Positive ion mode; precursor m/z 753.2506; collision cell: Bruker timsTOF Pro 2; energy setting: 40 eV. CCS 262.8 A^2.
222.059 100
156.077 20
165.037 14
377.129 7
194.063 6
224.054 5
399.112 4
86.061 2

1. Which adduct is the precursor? [2M+H]+
2. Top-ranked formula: C17H20N4O4S
3. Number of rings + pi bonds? 10
4. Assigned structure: O=C(NCC(=O)N1CCOCC1c1ncon1)c1cc2c(s1)CCCC2
5. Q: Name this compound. N-{2-[3-(1,2,4-oxadiazol-3-yl)morpholin-4-yl]-2-oxoethyl}-4,5,6,7-tetrahydro-1-benzothiophene-2-carboxamide
